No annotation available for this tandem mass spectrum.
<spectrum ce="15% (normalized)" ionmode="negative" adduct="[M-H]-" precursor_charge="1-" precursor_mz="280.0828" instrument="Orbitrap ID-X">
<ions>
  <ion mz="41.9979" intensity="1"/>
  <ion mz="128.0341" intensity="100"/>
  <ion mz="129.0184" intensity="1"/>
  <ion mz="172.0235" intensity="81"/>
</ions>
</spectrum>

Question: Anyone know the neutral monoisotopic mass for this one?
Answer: 281.0899
Question: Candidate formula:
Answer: C13H15NO6
Question: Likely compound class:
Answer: Organic acids and derivatives > Carboxylic acids and derivatives > Amino acids, peptides, and analogues
Question: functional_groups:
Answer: carboxylic acid; carbamate; benzene ring
Question: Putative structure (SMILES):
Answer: O=C(NC(CCC(=O)O)C(=O)O)OCc1ccccc1
Question: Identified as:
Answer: N-[(Benzyloxy)carbonyl]glutamic acid
